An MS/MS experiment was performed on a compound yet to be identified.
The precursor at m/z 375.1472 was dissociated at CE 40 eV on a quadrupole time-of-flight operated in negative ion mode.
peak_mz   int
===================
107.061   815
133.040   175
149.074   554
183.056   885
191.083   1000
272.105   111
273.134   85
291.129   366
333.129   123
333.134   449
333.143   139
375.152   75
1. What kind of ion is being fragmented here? [M-H]-
2. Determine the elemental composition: C21H20N4O3
3. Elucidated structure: CC(=O)Nc1cc(NC(C)=O)cc(C(=O)NCc2nccc3ccccc23)c1
